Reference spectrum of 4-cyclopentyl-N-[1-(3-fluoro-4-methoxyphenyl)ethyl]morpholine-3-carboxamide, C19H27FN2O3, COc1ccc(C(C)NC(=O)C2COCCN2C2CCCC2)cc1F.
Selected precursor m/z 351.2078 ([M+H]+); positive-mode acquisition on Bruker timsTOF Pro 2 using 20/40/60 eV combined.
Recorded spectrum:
86.0608  25
103.0549  10
109.0453  5
138.0480  18
153.0715  100
154.1230  83
199.1448  5
351.2087  33
